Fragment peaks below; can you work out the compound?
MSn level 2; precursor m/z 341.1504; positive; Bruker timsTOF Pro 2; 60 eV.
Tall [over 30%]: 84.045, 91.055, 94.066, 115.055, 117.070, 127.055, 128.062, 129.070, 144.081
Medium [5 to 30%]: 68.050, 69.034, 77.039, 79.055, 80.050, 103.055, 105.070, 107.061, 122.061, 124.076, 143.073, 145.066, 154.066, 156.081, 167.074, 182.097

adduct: [M+H]+
formula: C19H20N2O4
smiles: Cc1nc(C2CC2)oc1C(=O)N1CC(C(=O)O)C(c2ccccc2)C1
